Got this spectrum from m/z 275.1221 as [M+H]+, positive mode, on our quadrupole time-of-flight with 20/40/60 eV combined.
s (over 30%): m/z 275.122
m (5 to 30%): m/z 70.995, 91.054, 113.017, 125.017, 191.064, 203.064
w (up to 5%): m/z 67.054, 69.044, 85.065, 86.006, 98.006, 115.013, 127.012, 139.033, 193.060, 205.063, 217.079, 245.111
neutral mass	274.1140
precursor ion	C15H19N2OS+
fragments	191.064 C10H11N2S+, 125.017 C5H5N2S+, 113.017 C4H5N2S+
diagnostic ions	91.054 = benzyl/tropylium
formula	C15H18N2OS
rdbe	8
groups	aniline nitrogen; benzene ring; thiazole
smiles	c1ccc(Cc2csc(NC3CCOCC3)n2)cc1
